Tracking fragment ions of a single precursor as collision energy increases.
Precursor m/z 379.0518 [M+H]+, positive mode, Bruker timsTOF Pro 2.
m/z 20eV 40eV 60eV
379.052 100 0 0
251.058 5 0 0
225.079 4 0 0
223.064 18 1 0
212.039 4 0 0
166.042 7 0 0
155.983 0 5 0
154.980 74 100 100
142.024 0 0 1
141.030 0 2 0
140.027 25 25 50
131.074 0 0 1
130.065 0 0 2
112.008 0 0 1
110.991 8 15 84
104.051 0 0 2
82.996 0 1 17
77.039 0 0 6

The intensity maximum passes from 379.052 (C17H16ClN2O4S+) at low energy to 154.980 (C6H3O3S+) at high energy.
Major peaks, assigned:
223.064 C11H12ClN2O+; 154.980 C6H3O3S+; 140.027 C7H7ClN+; 110.991 C5H3OS+; 82.996 C4H3S+
What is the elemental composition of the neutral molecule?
C17H15ClN2O4S
What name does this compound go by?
5-{[1-(2-chlorophenyl)-2-oxopyrrolidin-3-yl](methyl)carbamoyl}thiophene-2-carboxylic acid
Molecular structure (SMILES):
CN(C(=O)c1ccc(C(=O)O)s1)C1CCN(c2ccccc2Cl)C1=O
